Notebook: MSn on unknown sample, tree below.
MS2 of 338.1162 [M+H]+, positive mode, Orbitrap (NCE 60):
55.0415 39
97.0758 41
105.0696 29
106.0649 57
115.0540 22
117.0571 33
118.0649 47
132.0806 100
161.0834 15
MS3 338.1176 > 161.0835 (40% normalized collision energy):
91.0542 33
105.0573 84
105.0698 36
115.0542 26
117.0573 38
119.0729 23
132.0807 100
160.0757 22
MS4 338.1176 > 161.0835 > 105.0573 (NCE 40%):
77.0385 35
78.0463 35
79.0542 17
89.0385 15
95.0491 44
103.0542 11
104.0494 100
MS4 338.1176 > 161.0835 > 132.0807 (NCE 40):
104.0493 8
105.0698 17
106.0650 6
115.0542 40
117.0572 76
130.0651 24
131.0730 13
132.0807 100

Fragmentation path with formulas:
C15H20N3O4S+ -(C5H9N2O3S)-> C10H11NO+ -(C3H4O)-> C7H7N+
C15H20N3O4S+ -(C5H9N2O3S)-> C10H11NO+ -(CHO)-> C9H10N+
1. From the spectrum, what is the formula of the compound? C15H19N3O4S
2. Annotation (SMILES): OC(=O)CCCc1ccc(NS(=O)(=O)c2c(C)cnn2C)cc1
